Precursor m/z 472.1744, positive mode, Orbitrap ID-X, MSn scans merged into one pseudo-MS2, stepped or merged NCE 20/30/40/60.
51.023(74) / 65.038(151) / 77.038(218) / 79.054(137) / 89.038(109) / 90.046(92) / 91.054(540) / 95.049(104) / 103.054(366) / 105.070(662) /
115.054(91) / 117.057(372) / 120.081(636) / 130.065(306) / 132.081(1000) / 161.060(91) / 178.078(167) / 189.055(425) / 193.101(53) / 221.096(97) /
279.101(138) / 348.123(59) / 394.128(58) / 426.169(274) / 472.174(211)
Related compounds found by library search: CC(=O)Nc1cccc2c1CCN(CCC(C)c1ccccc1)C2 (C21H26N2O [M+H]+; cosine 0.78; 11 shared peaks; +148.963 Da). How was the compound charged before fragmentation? [M+H]+. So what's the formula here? C28H25NO6. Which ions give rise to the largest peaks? 189.055 C11H9O3+; 132.081 C9H10N+; 120.081 C8H10N+; 105.070 C8H9+; 91.054 C7H7+. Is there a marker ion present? 120.081 = phenylalanine immonium; 91.054 = benzyl/tropylium; 77.038 = phenyl. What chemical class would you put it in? Carboxylic acids and derivatives / Amino acids, peptides, and analogues. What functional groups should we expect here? carboxylic acid; amide; benzene ring. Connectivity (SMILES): Cc1c(Cc2ccccc2)c(=O)oc2cc(OCC(=O)NC(Cc3ccccc3)C(=O)O)ccc12.
